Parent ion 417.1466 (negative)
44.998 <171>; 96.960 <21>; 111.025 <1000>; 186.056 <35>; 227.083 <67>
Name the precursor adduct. [M+HCOO]-
Neutral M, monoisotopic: 372.1485
Formula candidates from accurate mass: C20H21FN2O4 (-0.4 ppm), C15H30ClFN2OS2 (+3.2 ppm), C19H24F3O2P (+4.8 ppm); 51 CHNOPSFCl formulas within 5 ppm
What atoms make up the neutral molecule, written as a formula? C20H21FN2O4
What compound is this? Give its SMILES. COC(=O)C1CC(Oc2ccccc2F)CN1C(=O)Nc1cccc(C)c1
Which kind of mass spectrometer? Orbitrap ID-X
CE: 20% (normalized)
